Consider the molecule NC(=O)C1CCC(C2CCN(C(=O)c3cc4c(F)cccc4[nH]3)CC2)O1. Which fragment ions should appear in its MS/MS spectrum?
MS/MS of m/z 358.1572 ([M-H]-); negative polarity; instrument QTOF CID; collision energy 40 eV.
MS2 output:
strong (>30%): 134.041 177.048 285.142 313.137 358.158
medium (5-30%): 189.047 271.126 273.105 340.147
weak (<5%): 133.033 190.055 245.109 257.110 297.141 315.154
CCS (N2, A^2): 189.3
